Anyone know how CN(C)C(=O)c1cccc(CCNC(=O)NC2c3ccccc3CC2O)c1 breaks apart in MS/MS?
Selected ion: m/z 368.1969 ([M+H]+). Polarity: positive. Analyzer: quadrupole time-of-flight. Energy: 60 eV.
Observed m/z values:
-----
MZ 72.0454; h 151
MZ 77.0396; h 187
MZ 79.0553; h 180
MZ 91.0549; h 242
MZ 103.0550; h 481
MZ 105.0705; h 677
MZ 115.0548; h 180
MZ 118.0657; h 219
MZ 120.0815; h 142
MZ 131.0499; h 606
MZ 132.0819; h 44
MZ 133.0654; h 1000
MZ 146.0608; h 101
MZ 148.0764; h 213
MZ 174.0557; h 429
MZ 176.1077; h 148
MZ 191.0824; h 51
MZ 219.1135; h 46
-----
